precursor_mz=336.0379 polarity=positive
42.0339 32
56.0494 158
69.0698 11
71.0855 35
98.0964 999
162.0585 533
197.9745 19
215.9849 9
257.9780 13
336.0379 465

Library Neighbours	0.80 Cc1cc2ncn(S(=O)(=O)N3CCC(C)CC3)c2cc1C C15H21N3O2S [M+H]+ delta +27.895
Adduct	[M+H]+
Formula	C11H18BrN3O2S
Fragments	162.0585 C6H12NO2S+, 98.0964 C6H12N+, 71.0855 C5H11+, 56.0494 C3H6N+, 42.0339 C2H4N+
Groups	sulfonamide; piperidine; pyrazole; aryl bromide
Smiles	C1(C)CCN(S(=O)(=O)n2nc(C)c(Br)c2C)CC1
Instrument	Orbitrap ID-X
Collision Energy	20% (normalized)
